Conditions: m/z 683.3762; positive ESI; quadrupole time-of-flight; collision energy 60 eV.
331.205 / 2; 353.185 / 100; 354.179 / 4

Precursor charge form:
[2M+Na]+
Provide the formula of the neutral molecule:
C19H26N2O3
What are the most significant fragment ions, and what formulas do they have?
353.185 C19H26N2NaO3+
